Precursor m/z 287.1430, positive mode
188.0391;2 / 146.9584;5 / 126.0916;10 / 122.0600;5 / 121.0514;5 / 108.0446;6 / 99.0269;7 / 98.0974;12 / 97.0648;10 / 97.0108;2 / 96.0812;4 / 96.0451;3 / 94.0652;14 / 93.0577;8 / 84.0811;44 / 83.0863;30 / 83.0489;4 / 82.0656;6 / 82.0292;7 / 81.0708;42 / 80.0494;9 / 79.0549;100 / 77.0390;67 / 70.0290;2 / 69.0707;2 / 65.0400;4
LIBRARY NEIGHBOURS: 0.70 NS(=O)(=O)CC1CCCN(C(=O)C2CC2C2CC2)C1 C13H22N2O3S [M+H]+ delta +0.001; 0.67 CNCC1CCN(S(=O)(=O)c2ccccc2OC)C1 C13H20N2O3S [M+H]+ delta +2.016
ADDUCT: [M+H]+
FORMULA: C13H22N2O3S
FRAGMENTS: 84.0811 C5H10N+; 79.0549 C6H7+; 77.0390 C6H5+
SMILES: CC1CCN(C(=O)N2CC3CCS(=O)(=O)C3C2)CC1
INSTRUMENT: Bruker timsTOF Pro 2
COLLISION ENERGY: 60 eV
CCS: 163.8
